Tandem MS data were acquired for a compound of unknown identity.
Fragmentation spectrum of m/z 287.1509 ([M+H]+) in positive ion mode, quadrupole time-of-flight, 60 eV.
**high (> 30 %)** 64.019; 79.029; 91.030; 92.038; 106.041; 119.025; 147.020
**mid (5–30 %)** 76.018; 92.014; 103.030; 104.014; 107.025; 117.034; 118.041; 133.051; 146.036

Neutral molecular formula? C15H18N4O2. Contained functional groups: pyridine. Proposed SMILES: CCC(C)c1nnc(-c2cnc3onc(C(C)C)c3c2)o1.
